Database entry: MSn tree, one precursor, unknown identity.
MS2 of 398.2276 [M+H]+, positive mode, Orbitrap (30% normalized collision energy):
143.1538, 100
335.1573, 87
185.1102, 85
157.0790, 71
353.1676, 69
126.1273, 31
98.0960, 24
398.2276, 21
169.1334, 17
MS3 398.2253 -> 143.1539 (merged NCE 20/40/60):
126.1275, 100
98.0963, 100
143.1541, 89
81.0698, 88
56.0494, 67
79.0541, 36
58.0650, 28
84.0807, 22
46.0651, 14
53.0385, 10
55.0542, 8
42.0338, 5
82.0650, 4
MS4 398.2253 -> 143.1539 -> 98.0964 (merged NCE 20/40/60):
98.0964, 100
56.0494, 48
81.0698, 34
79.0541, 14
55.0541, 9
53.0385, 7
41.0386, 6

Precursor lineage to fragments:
C23H32N3OS+ -(C15H13NOS)-> C8H19N2+ -(C2H7N)-> C6H12N+
From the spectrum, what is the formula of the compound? C23H31N3OS. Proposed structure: CN(C)C1CCCCC1NC(=S)NC(c1ccccc1)C(O)c1ccccc1.
